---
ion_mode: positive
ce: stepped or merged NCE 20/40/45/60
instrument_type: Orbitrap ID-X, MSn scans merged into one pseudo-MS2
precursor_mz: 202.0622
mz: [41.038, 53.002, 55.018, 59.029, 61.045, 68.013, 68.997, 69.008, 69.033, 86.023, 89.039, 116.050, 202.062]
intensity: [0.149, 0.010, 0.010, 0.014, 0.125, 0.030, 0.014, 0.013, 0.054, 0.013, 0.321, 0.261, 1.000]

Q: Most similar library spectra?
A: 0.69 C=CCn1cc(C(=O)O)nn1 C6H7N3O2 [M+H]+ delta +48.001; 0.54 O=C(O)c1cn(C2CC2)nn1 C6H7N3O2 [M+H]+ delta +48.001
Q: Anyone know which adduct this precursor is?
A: [M+H]+
Q: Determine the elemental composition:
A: C7H8FN3O3
Q: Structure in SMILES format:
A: O=C(O)c1cn(C2COCC2F)nn1
